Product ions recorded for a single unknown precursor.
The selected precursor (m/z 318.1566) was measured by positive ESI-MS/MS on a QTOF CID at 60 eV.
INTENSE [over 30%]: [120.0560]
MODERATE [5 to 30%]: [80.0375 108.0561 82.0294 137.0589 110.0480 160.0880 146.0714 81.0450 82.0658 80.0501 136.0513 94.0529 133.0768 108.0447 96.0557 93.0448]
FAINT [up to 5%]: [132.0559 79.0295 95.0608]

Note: [M+H]+ assumed; M = 318.1566 - 1.0073 = 317.1493 Da.
Of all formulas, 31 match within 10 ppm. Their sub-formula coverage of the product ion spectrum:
C15H19N5O3 +1.7 ppm, 100%
C9H20N9O2P +4.9 ppm, 100%
C13H18F3N5O +9.4 ppm, 100%
C10H17F2N9O -9.7 ppm, 100%
Rather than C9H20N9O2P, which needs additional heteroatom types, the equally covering C15H19N5O3 is selected (+1.7 ppm, RDBE 9).
Observed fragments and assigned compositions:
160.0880 C9H10N3+, loss of C6H10N2O3
120.0560 C6H6N3+, loss of C9H14N2O3
108.0561 C5H6N3+, loss of C10H14N2O3
82.0294 C4H4NO+, loss of C11H16N4O2
80.0375 C4H4N2+, loss of C11H16N3O3
Interpreted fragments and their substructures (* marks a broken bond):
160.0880 *CC1CC(*)CN1c1ccncn1
108.0561 *CN(*)c1ccncn1
82.0294 *c1cc(C)no1
80.0375 *c1ccncn1
Result: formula C15H19N5O3, SMILES COC1CC(CNC(=O)c2cc(C)no2)N(c2ccncn2)C1
